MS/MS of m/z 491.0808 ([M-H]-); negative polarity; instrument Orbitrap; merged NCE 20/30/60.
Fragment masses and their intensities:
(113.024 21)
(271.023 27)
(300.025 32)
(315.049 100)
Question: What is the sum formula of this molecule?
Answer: C22H20O13
Question: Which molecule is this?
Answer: Isorhamnetin 3-glucuronide
Question: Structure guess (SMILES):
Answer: COc1cc(-c2oc3cc(O)cc(O)c3c(=O)c2OC2OC(C(=O)O)C(O)C(O)C2O)ccc1O
